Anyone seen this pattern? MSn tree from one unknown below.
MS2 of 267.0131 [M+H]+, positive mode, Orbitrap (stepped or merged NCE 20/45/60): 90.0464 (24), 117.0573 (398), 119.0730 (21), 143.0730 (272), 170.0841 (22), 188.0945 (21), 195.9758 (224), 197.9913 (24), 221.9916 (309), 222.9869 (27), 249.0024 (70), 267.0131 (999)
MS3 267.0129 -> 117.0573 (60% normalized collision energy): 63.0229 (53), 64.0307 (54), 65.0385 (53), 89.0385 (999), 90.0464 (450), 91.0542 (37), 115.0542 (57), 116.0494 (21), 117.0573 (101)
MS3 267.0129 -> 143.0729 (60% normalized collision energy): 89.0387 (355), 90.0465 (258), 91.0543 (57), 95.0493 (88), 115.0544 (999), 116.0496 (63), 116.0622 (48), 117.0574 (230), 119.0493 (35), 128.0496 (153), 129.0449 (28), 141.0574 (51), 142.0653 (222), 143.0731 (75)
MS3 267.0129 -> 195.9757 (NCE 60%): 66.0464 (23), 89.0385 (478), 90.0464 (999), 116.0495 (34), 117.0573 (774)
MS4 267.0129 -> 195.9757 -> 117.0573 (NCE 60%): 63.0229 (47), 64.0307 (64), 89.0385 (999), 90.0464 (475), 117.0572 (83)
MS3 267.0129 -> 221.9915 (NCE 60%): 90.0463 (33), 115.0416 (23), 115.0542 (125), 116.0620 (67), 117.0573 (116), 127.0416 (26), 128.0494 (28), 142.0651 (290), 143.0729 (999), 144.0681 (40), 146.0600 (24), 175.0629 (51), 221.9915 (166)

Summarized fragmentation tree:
C11H12BrN2O+ -(C3H5BrNO)-> C8H7N+
C11H12BrN2O+ -(CH3BrNO)-> C10H9N+
C11H12BrN2O+ -(C3H5NO)-> C8H7BrN+ -(Br)-> C8H7N+
C11H12BrN2O+ -(CH3NO)-> C10H9BrN+
FORMULA: C11H11BrN2O
SMILES: N1C(=O)C(C)N=C(C)c2ccc(Br)cc21
